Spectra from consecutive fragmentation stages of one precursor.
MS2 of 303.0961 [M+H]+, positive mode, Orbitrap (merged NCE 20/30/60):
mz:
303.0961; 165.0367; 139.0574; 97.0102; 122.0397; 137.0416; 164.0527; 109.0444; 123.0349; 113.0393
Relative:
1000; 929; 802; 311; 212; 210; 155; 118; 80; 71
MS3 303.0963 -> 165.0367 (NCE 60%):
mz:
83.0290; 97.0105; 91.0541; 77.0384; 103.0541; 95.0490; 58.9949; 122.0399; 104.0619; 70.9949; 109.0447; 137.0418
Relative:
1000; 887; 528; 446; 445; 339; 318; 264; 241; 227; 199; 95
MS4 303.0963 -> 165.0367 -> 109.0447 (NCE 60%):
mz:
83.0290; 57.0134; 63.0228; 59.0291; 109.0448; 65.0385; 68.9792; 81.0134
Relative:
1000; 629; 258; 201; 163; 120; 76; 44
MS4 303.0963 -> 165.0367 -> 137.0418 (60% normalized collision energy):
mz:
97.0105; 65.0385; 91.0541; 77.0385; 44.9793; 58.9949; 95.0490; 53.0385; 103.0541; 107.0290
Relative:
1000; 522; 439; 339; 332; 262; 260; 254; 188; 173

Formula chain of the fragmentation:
C16H16FN2OS+ -(C7H7FN2)-> C9H9OS+ -(CO)-> C8H9S+
FORMULA	C16H15FN2OS
SMILES	O=C(NN=Cc1cccc(F)c1)c1csc2c1CCCC2
